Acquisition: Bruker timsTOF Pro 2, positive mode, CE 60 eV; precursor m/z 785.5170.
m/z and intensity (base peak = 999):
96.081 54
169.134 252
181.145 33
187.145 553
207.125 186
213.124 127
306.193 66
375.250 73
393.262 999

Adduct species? [2M+H]+. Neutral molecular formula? C19H32N6O3. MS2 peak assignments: 393.262 C19H33N6O3+; 375.250 C19H31N6O2+; 306.193 C15H24N5O2+; 213.124 C10H17N2O3+; 207.125 C10H15N4O+; 187.145 C9H19N2O2+; 169.134 C9H17N2O+; 96.081 C6H10N+. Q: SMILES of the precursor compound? CC(C)c1nnc2n1CC(NC(=O)N1CCCC(O)(CC(=O)N(C)C)C1)CC2.
